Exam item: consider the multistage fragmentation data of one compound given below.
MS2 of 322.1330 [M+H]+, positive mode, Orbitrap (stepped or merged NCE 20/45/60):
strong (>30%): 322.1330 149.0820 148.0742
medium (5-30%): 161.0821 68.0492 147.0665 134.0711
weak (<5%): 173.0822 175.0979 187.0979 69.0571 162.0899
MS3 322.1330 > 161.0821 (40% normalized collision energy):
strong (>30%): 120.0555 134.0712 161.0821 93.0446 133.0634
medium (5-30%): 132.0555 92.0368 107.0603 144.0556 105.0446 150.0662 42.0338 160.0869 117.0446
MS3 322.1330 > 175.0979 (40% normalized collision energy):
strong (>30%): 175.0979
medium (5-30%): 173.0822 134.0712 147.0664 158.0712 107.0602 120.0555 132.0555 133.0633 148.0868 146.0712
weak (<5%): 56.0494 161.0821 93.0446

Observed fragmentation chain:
C14H20N5O2S+ -(C6H11NO2S)-> C8H9N4+
C14H20N5O2S+ -(C5H9NO2S)-> C9H11N4+
1. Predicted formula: C14H19N5O2S
2. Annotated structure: Cc1cc2c(N3CCN(S(=O)(=O)C4CC4)CC3)nccn2n1
